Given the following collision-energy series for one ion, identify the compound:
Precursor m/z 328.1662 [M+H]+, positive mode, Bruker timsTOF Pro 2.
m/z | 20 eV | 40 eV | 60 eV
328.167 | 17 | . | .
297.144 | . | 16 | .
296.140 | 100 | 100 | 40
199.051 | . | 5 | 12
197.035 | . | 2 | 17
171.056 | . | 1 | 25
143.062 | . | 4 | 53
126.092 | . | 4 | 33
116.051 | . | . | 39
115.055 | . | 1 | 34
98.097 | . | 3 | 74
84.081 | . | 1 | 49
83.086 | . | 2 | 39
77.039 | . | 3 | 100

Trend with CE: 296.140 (C17H18N3O2+) dominant early, 77.039 (C6H5+) dominant late.
formula: C18H21N3O3
smiles: COC(=O)c1cc(C(=O)N2CCCC(C)C2)n(-c2ccccc2)n1
